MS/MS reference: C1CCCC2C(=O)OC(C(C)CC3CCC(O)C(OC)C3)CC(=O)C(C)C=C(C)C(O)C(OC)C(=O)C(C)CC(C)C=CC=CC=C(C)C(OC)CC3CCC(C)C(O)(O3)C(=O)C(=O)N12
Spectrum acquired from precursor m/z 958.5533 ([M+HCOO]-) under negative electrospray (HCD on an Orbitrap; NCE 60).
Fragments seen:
167.0583 100
69.0341 38
168.0661 29
101.0604 27
128.0713 12
97.0655 12
121.0654 11
269.1544 10
225.1496 8
